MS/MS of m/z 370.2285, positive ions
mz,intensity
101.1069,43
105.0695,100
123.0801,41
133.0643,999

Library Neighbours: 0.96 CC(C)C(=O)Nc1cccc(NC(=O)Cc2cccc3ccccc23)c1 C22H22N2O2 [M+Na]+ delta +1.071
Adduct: [M+H]+
Formula: C22H28FN3O
Fragments: 133.0643 C9H9O+, 105.0695 C8H9+, 101.1069 C5H13N2+
Smiles: Cc1ccc(C(=O)NCC(c2ccc(F)cc2)N2CCN(C)CC2)cc1C
Instrument: Orbitrap ID-X
Collision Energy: NCE 60%
